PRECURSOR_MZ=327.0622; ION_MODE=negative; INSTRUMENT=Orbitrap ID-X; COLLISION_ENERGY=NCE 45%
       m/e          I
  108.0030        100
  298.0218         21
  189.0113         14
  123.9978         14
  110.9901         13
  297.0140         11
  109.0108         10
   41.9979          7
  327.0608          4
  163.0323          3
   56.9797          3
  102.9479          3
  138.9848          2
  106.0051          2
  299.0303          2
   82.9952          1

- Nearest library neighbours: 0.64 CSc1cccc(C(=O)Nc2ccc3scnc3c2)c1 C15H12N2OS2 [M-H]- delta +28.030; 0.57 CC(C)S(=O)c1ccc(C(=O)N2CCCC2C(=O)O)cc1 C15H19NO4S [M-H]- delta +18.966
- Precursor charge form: [M-H]-
- Theoretical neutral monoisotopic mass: 328.0704
- Give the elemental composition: C17H16N2OS2
- Which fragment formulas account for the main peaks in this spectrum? 298.0218 C15H10N2OS2-; 297.0140 C15H9N2OS2-; 189.0113 C9H5N2OS-; 109.0108 C6H5S-; 108.0030 C6H4S-
- Annotated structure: CCSc1cccc(C(=O)Nc2ccc3nc(C)sc3c2)c1
